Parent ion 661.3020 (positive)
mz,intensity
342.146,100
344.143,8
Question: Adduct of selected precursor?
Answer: [2M+Na]+
Question: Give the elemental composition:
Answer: C13H25N3O4S
Question: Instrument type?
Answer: Bruker timsTOF Pro 2
Question: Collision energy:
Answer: stepped 20/40/60 eV
Question: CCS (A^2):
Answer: 232.9
